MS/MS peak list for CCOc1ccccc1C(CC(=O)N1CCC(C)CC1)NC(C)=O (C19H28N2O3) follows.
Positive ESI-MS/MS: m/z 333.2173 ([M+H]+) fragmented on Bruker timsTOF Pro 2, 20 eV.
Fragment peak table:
strong (>30%): 98.0973 [C6H12N+] 126.0922 [C7H12NO+] 192.1026 [C11H14NO2+]
medium (5-30%): 100.1128 [C6H14N+] 234.1129 [C13H16NO3+] 274.1802 [C17H24NO2+] 333.2172 [C19H29N2O3+]
weak (<5%): 83.0859 [C6H11+] 150.0918 [C9H12NO+] 175.0761 [C11H11O2+]
CCS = 182.8
